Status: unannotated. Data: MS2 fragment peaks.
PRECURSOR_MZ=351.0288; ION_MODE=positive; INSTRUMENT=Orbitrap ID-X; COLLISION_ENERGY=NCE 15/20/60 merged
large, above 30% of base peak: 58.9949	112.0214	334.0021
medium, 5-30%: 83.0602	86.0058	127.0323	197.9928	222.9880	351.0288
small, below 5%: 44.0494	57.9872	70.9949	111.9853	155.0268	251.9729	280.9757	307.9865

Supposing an [M+H]+ ion, M works out to 351.0288 - 1.0073 = 350.0215 Da.
We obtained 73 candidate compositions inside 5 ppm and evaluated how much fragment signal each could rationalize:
C12H10ClF3N4OS -0.2 ppm, 100%
C10H7ClN10OS +0.5 ppm, 100%
C9H13F3N2O5S2 -0.8 ppm, 100%
On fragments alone C12H10ClF3N4OS and C10H7ClN10OS are a draw. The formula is C12H10ClF3N4OS (-0.2 ppm, RDBE 8).
Explained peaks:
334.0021 C12H8ClF3N3OS+, loss of ammonia (H3N)
222.9880 C7H3ClF3N2O+, loss of C5H8N2S
127.0323 C5H7N2S+, loss of C7H4ClF3N2O
112.0214 C5H6NS+, loss of C7H5ClF3N3O
86.0058 C3H4NS+, loss of C9H7ClF3N3O
44.0494 C2H6N+, loss of C10H5ClF3N3OS
Rough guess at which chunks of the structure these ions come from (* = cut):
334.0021 *C(C)c1ncc(C(=O)Nc2cc(C(F)(F)F)c(Cl)cn2)s1
222.9880 *C(=O)Nc1cc(C(F)(F)F)c(Cl)cn1
127.0323 *c1cnc(C(C)N)s1
112.0214 *c1cnc(C(*)C)s1
Spectrum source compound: c1(C(C)N)ncc(C(=O)Nc2cc(C(F)(F)F)c(Cl)cn2)s1, C12H10ClF3N4OS.
